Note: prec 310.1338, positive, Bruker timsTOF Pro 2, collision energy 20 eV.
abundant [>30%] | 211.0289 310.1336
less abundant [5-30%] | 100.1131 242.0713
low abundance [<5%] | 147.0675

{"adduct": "[M+H]+", "formula": "C13H19N5O2S", "precursor_ion": "C13H20N5O2S+", "smiles": "CC(C1CC1)N(C)S(=O)(=O)NCc1nnc2ccccn12", "name": "(1-cyclopropylethyl)(methyl)[({[1,2,4]triazolo[4,3-a]pyridin-3-yl}methyl)sulfamoyl]amine"}
